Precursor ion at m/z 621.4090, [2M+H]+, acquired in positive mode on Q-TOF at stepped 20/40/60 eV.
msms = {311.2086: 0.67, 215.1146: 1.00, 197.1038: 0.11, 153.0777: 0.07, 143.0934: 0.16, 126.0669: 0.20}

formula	C15H26N4O3
fragments	311.2086 C15H27N4O3+; 215.1146 C8H15N4O3+; 126.0669 C5H8N3O+
smiles	CC(OC1CCCCCC1)C(=O)NCCCc1nc(=O)[nH][nH]1
